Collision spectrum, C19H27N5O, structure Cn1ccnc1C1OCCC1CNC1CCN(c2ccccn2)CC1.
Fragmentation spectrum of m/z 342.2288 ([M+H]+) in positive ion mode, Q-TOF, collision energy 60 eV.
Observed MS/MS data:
mz,intensity,formula
78.0347,34,C5H4N+
107.0610,100,C6H7N2+
116.0499,4,C8H6N+
119.0611,4,C7H7N2+
120.0687,4,C7H8N2+
121.0767,29,C7H9N2+
122.0842,19,C7H10N2+
123.0925,14,C7H11N2+
133.0767,31,C8H9N2+
135.0922,13,C8H11N2+
153.1028,13,C8H13N2O+
161.1079,6,C10H13N2+
CCS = 181.6
